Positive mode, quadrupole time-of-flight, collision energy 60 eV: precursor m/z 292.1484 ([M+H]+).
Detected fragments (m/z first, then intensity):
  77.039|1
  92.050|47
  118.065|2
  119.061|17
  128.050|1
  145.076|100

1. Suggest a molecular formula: C15H21N3OS
2. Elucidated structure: CC(NC(=O)CSC(C)(C)C)c1nc2ccccc2[nH]1
